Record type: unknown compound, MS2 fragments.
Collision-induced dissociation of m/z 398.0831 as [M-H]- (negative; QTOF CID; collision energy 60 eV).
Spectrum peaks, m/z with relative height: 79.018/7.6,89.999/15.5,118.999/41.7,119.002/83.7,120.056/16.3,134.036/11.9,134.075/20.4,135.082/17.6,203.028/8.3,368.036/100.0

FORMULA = C18H22ClNO5S
GROUPS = methoxy; aniline nitrogen; sulfonamide; benzene ring; aryl chloride
SMILES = COc1cc(NS(=O)(=O)c2cc(C(C)C)ccc2OC)c(OC)cc1Cl
